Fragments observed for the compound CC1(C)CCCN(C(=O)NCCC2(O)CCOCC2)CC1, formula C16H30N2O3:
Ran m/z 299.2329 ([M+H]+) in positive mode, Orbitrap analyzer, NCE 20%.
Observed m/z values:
abundant (> 30 %): 154.123 281.222. less abundant (5–30 %): 171.149 183.149 263.212 299.233. low abundance (≤ 5 %): 201.160 251.212.
